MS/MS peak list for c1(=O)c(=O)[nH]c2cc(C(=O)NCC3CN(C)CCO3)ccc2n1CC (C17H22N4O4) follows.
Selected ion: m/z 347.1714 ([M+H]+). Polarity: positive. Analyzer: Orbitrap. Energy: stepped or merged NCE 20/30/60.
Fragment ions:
217.061/100; 189.029/43; 347.171/34; 161.034/24; 114.091/17; 151.050/12; 189.066/9; 105.044/4; 179.081/3; 133.039/3; 145.028/2; 278.093/2
